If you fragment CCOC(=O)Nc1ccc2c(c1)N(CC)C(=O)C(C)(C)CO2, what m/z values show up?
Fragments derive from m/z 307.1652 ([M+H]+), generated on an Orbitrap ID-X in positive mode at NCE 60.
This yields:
TALL, over 30%: 161.0345	207.0764 [C10H11N2O3+]. MEDIUM, 5 to 30%: 59.0490 [C3H7O+]	147.0551 [C8H7N2O+]	162.0422 [C8H6N2O2+]	163.0502 [C8H7N2O2+]	173.0709 [C10H9N2O+]	175.0502 [C9H7N2O2+]	176.0580 [C9H8N2O2+]	179.0451	180.0529	191.0813 [C10H11N2O2+]	205.0971 [C11H13N2O2+]	208.0843 [C10H12N2O3+]	215.0814 [C12H11N2O2+]	222.0998 [C11H14N2O3+].
